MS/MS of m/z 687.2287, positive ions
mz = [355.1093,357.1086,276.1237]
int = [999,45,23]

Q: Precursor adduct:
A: [2M+Na]+
Q: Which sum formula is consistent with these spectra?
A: C17H20N2O3S
Q: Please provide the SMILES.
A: O=S(C)(=O)Nc1ccccc1C(C)NC(=O)c1cccc(C)c1
Q: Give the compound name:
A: N-[1-(2-methanesulfonamidophenyl)ethyl]-3-methylbenzamide
Q: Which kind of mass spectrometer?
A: Bruker timsTOF Pro 2
Q: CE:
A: 40 eV
Q: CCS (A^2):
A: 253.2
